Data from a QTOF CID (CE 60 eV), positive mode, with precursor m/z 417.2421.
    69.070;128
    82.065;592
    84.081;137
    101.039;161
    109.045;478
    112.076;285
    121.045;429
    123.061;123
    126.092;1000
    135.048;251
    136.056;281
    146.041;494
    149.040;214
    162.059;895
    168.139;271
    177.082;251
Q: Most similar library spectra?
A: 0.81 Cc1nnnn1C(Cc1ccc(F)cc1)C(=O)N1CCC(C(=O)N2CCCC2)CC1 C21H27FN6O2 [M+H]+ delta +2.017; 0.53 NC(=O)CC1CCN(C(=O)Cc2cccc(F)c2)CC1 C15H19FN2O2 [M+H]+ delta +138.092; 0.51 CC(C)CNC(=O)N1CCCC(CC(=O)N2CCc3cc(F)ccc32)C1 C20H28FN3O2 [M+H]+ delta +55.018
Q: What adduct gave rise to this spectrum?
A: [M+H]+
Q: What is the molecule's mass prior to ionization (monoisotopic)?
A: 416.2336
Q: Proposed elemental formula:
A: C21H29FN6O2
Q: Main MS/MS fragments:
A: 168.139 C10H18NO+, 146.041 C9H5FN+, 136.056 C8H7FN+, 126.092 C7H12NO+, 121.045 C8H6F+, 112.076 C6H10NO+, 109.045 C7H6F+, 82.065 C5H8N+
Q: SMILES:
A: Cc1nnnn1C(Cc1ccc(F)cc1)C(=O)N1CCC(C(=O)N(C)C(C)C)CC1
